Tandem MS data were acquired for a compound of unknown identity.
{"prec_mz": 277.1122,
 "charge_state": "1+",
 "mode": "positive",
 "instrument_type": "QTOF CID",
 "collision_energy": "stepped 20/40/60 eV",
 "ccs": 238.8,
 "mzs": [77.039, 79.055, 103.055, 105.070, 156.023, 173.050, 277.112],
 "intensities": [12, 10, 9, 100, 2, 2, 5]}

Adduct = [M+H]+
Formula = C13H16N4OS
Rdbe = 8
Groups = amide; thioether; benzene ring
Smiles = S(Cc1ccccc1C)c1nnc(C)n1CC(N)=O
